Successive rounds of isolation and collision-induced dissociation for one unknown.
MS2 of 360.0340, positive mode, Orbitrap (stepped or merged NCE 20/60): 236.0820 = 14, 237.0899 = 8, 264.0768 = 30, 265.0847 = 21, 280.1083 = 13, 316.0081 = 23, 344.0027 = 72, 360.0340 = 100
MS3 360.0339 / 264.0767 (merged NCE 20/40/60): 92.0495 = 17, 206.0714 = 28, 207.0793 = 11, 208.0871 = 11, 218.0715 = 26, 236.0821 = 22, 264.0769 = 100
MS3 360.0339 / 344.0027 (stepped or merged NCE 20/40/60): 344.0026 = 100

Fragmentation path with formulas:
C16H15BrN3O2+, minus CH5Br gives C15H10N3O2+
C16H15BrN3O2+, minus CH4 gives C15H11BrN3O2+
- Adduct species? [M+H]+
- Candidate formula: C16H14BrN3O2
- Structural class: Diazanaphthalenes / Benzodiazines
- SMILES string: COc1cc2ncnc(Nc3cccc(Br)c3)c2cc1OC
